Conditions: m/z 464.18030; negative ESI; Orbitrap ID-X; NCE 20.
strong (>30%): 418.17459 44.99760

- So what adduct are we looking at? [M+HCOO]-
- What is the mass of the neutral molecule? 419.1821
- Elemental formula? C22H24F3N3O2
- Label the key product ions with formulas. 418.17459 C22H23F3N3O2-
- Substructures: amide; urea; benzene ring; piperidine; trifluoromethyl
- Please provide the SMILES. CNC(=O)N1CCCC(c2cccc(C(=O)NCc3ccc(C(F)(F)F)cc3)c2)C1
- Compound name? N-METHYL-3-[3-({[4-(TRIFLUOROMETHYL)PHENYL]METHYL}CARBAMOYL)PHENYL]PIPERIDINE-1-CARBOXAMIDE
